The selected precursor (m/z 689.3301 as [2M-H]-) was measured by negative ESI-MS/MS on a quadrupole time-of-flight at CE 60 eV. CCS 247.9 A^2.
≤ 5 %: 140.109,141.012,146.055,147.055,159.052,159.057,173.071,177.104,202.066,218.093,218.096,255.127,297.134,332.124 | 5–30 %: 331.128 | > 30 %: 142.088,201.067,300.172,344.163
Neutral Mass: 345.1689
Formula: C18H23N3O4
Precursor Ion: C36H45N6O8-
Fragments: 344.163 C18H22N3O4-; 300.172 C17H22N3O2-; 201.067 C11H9N2O2-; 142.088 C7H12NO2-
Smiles: CC1CC(C(=O)O)CN(C(=O)CCCc2ccc3[nH]c(=O)[nH]c3c2)C1
Name: 5-methyl-1-[4-(2-oxo-2,3-dihydro-1H-1,3-benzodiazol-5-yl)butanoyl]piperidine-3-carboxylic acid
